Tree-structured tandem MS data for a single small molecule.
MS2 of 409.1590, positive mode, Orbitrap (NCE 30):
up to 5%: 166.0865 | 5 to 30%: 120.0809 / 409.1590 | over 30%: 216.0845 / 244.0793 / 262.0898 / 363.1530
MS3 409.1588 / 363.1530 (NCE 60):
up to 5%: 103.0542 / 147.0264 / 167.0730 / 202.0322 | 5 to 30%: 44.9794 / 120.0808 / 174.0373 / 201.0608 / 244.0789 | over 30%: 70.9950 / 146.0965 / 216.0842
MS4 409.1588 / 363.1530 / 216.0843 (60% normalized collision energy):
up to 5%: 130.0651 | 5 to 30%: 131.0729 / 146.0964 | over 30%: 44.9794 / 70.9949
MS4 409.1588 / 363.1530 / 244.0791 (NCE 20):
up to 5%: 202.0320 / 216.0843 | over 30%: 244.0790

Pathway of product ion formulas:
C23H25N2O3S+, minus CH2O2 gives C22H23N2OS+, minus C9H9NO gives C13H14NS+
C23H25N2O3S+, minus CH2O2 gives C22H23N2OS+, minus C8H9N gives C14H14NOS+
adduct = [M+H]+
formula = C23H24N2O3S
smiles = C(=O)(Cc1csc(-c2ccc(C(C)C)cc2)n1)NC(Cc1ccccc1)C(=O)O
